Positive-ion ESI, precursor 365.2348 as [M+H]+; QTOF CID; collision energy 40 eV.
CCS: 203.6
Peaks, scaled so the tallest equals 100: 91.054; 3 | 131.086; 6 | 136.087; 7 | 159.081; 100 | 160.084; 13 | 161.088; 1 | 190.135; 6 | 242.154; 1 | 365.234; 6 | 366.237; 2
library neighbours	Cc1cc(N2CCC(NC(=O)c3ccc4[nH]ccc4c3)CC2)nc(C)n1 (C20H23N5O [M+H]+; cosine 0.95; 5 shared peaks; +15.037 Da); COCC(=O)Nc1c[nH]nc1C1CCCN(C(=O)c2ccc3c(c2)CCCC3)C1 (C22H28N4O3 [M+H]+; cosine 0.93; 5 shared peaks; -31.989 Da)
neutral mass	364.2263
formula	C22H28N4O
precursor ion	C22H29N4O+
fragments	159.081 C11H11O+, 136.087 C7H10N3+, 131.086 C10H11+
rdbe	11
smiles	CCc1cc(N2CCC(NC(=O)c3ccc4c(c3)CCCC4)CC2)ncn1
